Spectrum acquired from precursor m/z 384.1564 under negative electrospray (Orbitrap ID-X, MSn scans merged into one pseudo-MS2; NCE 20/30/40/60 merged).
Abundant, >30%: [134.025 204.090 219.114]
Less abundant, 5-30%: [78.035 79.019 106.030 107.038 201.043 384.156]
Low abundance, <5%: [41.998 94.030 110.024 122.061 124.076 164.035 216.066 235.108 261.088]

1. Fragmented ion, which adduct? [M-H]-
2. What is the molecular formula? C20H23N3O5
3. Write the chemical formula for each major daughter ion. 219.114 C12H15N2O2-, 204.090 C11H12N2O2-, 134.025 C7H4NO2-
4. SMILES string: COc1ccc(NC(=O)C2CCCN2C(=O)C(C)NC(=O)c2ccco2)cc1
